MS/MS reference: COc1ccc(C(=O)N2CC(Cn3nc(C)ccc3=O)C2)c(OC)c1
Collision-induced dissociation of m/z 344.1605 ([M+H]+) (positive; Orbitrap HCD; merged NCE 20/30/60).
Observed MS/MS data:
109.0645 3 C7H9O+
111.0551 4 C5H7N2O+
122.0360 6
123.0551 8 C6H7N2O+
135.0439 2 C8H7O2+
165.0546 100 C9H9O3+
168.0419 2
181.0973 34
344.1608 43 C18H22N3O4+
